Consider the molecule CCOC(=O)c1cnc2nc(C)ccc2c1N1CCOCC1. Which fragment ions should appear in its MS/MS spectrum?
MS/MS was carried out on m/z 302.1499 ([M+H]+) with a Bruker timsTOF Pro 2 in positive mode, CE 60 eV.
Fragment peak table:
strong (>30%): 117.058 118.059 143.061 144.069 145.076 158.084 159.087 171.081 172.088 184.088 186.103
medium (5-30%): 116.050 117.045 132.071 157.070 170.072 212.083 230.130
